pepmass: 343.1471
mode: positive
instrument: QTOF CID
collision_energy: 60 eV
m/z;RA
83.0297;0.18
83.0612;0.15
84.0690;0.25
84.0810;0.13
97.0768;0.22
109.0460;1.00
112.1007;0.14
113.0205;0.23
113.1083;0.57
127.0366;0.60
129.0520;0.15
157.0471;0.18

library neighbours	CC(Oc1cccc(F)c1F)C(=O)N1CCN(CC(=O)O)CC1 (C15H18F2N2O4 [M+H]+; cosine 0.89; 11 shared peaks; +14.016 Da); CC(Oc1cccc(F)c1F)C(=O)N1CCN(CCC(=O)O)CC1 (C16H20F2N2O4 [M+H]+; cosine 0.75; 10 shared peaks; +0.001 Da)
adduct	[M+H]+
formula	C16H20F2N2O4
smiles	c1ccc(OC(C)C(=O)N2CCN(C(C)C(=O)O)CC2)c(F)c1F
